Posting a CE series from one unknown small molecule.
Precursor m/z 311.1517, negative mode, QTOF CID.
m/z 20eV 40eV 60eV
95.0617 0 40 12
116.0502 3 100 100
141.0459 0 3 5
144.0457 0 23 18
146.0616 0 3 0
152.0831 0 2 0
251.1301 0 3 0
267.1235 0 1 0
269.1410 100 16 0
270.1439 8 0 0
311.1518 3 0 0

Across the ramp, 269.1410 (C15H17N4O-) is the base peak at the low end and 116.0502 (C8H6N-) at the high end.
Which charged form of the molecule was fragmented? [M-H]-. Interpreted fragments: 269.1410 C15H17N4O-, 144.0457 C9H6NO-, 116.0502 C8H6N-, 95.0617 C5H7N2-. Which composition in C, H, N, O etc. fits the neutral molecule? C17H20N4O2. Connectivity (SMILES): CC(=O)N1c2ccccc2CC1C(=O)NCc1cc(C)nn1C.
